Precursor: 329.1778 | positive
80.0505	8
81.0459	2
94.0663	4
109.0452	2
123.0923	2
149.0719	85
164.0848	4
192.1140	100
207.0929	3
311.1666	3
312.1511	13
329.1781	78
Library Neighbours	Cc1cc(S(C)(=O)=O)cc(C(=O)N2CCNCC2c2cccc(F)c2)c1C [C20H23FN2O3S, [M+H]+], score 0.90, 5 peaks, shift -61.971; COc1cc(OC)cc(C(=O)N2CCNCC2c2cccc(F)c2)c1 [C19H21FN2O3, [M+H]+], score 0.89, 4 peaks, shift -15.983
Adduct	[M+H]+
Candidate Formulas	C18H21FN4O (+1.8 ppm), C11H29N4O3PS (+2.2 ppm), C12H23F3N4O3 (-5.2 ppm), C13H27F2N2O3P (-6.7 ppm), C13H28O9 (-8.6 ppm); 40 CHNOPSFCl formulas within 10 ppm
Formula	C18H21FN4O
Fragments	312.1511 C18H19FN3O+; 192.1140 C10H14N3O+; 149.0719 C8H9N2O+
Smiles	N1CCN(C(=O)c2cc(C3CC3)n(C)n2)C(c2cccc(F)c2)C1
Instrument	Bruker timsTOF Pro 2
Collision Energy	stepped 20/40/60 eV
Ccs	188.6
